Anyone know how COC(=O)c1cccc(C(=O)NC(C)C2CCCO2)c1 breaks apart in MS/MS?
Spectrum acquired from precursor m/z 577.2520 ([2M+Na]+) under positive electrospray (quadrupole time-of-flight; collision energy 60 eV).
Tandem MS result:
strong (>30%): 300.120 [C15H19NNaO4+]
medium (5-30%): 188.069 [C9H11NNaO2+] 147.066
